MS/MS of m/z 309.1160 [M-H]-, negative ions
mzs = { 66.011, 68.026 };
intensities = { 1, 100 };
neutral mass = 310.1230
formula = C17H15FN4O
fragments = 68.026 C2H2N3-
smiles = O=C(Cc1cccc(F)c1)Nc1ccc(Cn2cncn2)cc1
instrument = Bruker timsTOF Pro 2
collision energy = 60 eV
ccs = 179.0
